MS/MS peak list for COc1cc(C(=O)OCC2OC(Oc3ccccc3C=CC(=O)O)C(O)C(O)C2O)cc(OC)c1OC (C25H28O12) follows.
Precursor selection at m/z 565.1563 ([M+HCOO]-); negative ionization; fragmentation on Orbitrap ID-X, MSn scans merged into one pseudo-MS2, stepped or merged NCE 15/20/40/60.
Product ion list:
119.0501	100	C8H7O-
163.0399	52	C9H7O3-
93.0345	9	C6H5O-
117.0345	8	C8H5O-
65.0395	3	C5H5-
91.0552	2	C7H7-
519.1498	2	C25H27O12-
